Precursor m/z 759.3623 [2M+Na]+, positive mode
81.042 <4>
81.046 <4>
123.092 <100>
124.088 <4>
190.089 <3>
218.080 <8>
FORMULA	C20H24N4O3
FRAGMENTS	218.080 C12H12NO3+; 81.046 C4H5N2+
SMILES	c1(C)nc(C)n(-c2ccc(C(=O)N3C(C(=O)O)CC4CCCCC43)cc2)n1
INSTRUMENT	Bruker timsTOF Pro 2
COLLISION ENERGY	60 eV
